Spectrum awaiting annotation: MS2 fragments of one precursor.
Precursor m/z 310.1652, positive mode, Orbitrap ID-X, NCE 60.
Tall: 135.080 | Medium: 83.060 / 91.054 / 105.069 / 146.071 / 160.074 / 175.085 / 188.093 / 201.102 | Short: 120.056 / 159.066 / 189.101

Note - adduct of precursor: [M+H]+
If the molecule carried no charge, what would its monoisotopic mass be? 309.1590
The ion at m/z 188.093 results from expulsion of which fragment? C8H10O
What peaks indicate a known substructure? 91.054 = benzyl/tropylium
What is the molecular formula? C17H19N5O
Which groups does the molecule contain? methoxy; aniline nitrogen; benzene ring; imidazole; pyrimidine
Molecular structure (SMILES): COc1cccc(CCNc2cc(-n3ccnc3C)ncn2)c1
